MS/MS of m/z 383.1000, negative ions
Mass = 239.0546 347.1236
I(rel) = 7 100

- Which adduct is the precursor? [M+Cl]-
- Which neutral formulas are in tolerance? C8H19F3N8O2S (+0.6 ppm), C16H23F2O4P (+1.1 ppm), C16H15F3N6 (-1.2 ppm), C18H18F6 (-1.9 ppm), C13H24N4O3S2 (+4.6 ppm); 38 CHNOPSFCl formulas within 5 ppm
- What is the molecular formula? C16H15F3N6
- Assign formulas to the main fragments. 347.1236 C16H14F3N6-, 239.0546 C10H6F3N4-
- Sum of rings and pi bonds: 11
- Proposed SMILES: n1(C)ncc(CNc2cc(C(F)(F)F)nc(-c3cccnc3)n2)c1C
- MS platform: Orbitrap ID-X
- Which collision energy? NCE 20
